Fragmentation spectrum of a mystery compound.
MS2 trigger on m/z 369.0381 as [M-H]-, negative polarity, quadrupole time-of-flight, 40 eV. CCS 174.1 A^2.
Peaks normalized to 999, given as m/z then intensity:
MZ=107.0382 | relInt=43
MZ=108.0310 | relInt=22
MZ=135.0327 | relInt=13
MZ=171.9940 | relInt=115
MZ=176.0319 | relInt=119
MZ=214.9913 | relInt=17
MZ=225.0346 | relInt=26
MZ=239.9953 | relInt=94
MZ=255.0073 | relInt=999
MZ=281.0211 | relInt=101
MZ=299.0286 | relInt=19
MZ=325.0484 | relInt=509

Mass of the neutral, [M-H]- basis: 369.0381 + 1.0073 = 370.0454 Da
188 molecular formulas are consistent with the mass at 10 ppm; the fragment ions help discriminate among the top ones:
C10H8ClFN10O3 +0.1 ppm, 100%
C9H16FN6O3PS2 +1.8 ppm, 100%
C13H15ClF3N2O3P -1.9 ppm, 100%
C12H13F3N2O6S +2.0 ppm, 99%
The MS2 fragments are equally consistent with C12H13F3N2O6S and with C10H8ClFN10O3; C12H13F3N2O6S is the formula (+2.0 ppm, RDBE 6).
Annotated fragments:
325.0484 C11H12F3N2O4S-, loss of carbon dioxide (CO2)
281.0211 C9H8F3N2O3S-, loss of C3H4O3
255.0073 C9H7N2O5S-, loss of C3H5F3O
107.0382 C6H5NO-, loss of C6H7F3NO5S
Record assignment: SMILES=O=C(O)C1CN(S(=O)(=O)c2ccc(OCC(F)(F)F)nc2)CCO1; formula=C12H13F3N2O6S
